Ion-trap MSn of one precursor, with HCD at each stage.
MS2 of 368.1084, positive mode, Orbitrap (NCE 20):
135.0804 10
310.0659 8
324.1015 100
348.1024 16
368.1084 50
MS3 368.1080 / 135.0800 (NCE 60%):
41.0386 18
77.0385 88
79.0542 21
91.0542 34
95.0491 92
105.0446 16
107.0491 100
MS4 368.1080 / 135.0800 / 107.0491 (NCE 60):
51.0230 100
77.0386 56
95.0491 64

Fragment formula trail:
C17H15BF4NO3+, minus C8H4BF4NO2 gives C9H11O+, minus C2H4 gives C7H7O+
{"adduct": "[M+H]+", "formula": "C17H14BF4NO3", "class": "Trifluoromethylbenzenes", "smiles": "Fc1ccc(C(=O)Nc2ccc3c(c2)B(O)OC3(C)C)c(C(F)(F)F)c1", "name": "Acoziborole"}
